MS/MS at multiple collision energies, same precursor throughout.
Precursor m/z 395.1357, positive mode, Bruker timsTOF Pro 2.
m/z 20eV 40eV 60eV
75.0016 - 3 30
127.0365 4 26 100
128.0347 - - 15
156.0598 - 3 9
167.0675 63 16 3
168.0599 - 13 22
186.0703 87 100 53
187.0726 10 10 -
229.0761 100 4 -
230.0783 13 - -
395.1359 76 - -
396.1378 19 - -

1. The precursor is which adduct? [M+H]+
2. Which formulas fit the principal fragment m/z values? 167.0675 C10H9F2+; 127.0365 C7H5F2+
3. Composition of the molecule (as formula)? C18H20F2N4O2S
4. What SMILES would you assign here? O=C(Nc1nnc(C2CCOCC2)s1)NC1(c2c(F)cccc2F)CCC1
